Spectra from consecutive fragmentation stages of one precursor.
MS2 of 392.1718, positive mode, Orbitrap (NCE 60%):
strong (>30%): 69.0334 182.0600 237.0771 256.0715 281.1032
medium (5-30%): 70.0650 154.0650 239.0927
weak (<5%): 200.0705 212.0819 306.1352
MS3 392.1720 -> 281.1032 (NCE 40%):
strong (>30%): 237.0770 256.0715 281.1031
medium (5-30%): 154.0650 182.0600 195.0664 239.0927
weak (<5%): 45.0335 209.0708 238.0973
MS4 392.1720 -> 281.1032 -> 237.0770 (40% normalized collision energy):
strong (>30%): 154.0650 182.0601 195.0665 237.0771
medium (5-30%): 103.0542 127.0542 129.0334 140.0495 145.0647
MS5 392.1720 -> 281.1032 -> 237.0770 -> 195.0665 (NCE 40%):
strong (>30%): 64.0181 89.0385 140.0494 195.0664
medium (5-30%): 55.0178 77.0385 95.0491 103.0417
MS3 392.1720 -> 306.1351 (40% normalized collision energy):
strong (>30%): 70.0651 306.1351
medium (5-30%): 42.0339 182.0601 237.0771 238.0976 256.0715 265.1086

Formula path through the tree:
C21H22N5O3+ -(C6H9NO)-> C15H13N4O2+ -(C2H4O)-> C13H9N4O+ -(C2H2O)-> C11H7N4+
C21H22N5O3+ -(C4H6O2)-> C17H16N5O+
Which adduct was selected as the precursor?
[M+H]+
From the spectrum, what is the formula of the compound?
C21H21N5O3
Structural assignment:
O=C(c1cc2nc(-c3ccccc3)cc(=O)n2[nH]1)N1CCN(C(=O)C2CC2)CC1
Which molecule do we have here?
2-(4-cyclopropanecarbonylpiperazine-1-carbonyl)-5-phenyl-4H,7H-pyrazolo[1,5-a]pyrimidin-7-one
